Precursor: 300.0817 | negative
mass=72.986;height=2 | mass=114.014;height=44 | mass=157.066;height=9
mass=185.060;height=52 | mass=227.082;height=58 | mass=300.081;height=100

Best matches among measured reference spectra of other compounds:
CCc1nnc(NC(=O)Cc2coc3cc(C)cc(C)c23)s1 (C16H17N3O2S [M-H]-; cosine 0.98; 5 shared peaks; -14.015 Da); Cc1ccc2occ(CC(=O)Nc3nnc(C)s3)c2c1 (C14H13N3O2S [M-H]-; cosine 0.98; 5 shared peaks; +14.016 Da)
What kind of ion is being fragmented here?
[M-H]-
What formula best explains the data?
C15H15N3O2S
Connectivity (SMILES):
Cc1cc(C)c2c(CC(=O)Nc3nnc(C)s3)coc2c1
Library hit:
2-(4,6-dimethyl-1-benzofuran-3-yl)-N-(5-methyl-1,3,4-thiadiazol-2-yl)acetamide
Instrument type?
Bruker timsTOF Pro 2
Collision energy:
20/40/60 eV combined
Collision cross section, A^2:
175.3
